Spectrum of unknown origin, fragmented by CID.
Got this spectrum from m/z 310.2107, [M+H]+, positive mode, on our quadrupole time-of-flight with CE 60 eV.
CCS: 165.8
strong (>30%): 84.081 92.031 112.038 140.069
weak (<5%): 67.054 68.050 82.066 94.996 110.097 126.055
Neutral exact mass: 309.2028
What's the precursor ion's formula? C14H27F3N3O+
Give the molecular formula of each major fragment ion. 140.069 C5H9F3N+, 112.038 C3H5F3N+, 92.031 C3H4F2N+, 84.081 C5H10N+
Annotate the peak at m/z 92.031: C3H4F2N+
Neutral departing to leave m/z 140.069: C9H18N2O
Formula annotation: C14H26F3N3O
Sum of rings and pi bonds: 2
Structural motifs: tertiary amine; urea; pyrrolidine; trifluoromethyl
2D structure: CCN(CC1CCN(C(=O)NC(C)(C)C)C1)CC(F)(F)F
Chemical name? N-tert-butyl-3-{[ethyl(2,2,2-trifluoroethyl)amino]methyl}pyrrolidine-1-carboxamide
